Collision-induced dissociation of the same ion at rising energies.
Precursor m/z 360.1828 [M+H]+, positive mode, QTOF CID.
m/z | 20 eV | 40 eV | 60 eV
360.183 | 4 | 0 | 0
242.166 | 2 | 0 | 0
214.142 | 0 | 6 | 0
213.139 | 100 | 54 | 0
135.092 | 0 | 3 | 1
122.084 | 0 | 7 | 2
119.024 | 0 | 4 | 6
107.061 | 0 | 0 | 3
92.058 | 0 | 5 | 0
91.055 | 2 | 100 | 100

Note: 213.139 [C14H17N2+] is the top peak at low CE, replaced by 91.055 [C7H7+] once the energy is high.
Formula: C21H21N5O
Smiles: CC1(C)CN(C(=O)c2ccc(C#N)[nH]2)C1c1nccn1Cc1ccccc1
